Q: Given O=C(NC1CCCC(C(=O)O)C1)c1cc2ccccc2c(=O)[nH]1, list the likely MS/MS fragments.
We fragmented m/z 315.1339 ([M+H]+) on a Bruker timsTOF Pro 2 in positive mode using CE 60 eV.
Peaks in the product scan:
0-5%	153.045 [C10H5N2+], 116.050 [C8H6N+], 79.054 [C6H7+]
5-30%	117.034, 81.070 [C6H9+]
30-100%	144.045 [C9H6NO+], 89.039 [C7H5+]
